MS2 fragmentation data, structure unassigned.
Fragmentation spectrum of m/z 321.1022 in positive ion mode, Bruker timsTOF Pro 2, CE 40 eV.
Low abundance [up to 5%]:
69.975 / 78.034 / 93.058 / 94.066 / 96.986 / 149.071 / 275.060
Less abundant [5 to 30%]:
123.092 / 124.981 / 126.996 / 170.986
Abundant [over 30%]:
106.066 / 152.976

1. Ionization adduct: [M+H]+
2. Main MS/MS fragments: 170.986 C5H3N2O3S+; 152.976 C5HN2O2S+; 126.996 C4H3N2OS+; 124.981 C4HN2OS+; 123.092 C7H11N2+; 106.066 C7H8N+
3. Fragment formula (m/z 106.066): C7H8N+
4. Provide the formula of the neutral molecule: C14H16N4O3S
5. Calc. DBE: 9
6. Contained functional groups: amide; carbamate; pyridine; thiazole
7. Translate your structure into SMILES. c1cncc(CCNC(=O)c2ncsc2NC(=O)OCC)c1
